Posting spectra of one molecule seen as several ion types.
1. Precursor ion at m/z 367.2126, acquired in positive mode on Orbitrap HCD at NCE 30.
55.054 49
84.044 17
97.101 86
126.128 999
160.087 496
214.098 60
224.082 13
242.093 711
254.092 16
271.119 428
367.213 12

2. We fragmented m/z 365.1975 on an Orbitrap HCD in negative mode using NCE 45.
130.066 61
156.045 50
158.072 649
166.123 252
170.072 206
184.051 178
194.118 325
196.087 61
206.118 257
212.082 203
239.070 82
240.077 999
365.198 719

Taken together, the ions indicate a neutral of 366.2053 from 367.2126 as [M+H]+, 366.2048 from 365.1975 as [M-H]-.
{"formula": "C21H26N4O2", "fragments": "from the [M+H]+ precursor, 271.119 C14H15N4O2+; 242.093 C13H12N3O2+; 160.087 C9H10N3+; 126.128 C8H16N+; 97.101 C7H13+", "smiles": "CC1CCC(N2CC(C(=O)Nc3cn[nH]c3-c3ccccc3)CC2=O)CC1"}
